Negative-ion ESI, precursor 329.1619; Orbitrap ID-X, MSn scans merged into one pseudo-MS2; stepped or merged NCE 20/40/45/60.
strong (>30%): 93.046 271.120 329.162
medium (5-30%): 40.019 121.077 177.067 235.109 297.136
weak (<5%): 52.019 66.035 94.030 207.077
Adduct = [M-H]-
Formula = C17H22N4O3
Smiles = COCCOc1cc(CNC(=O)C2CCc3nc[nH]c3C2)ccn1
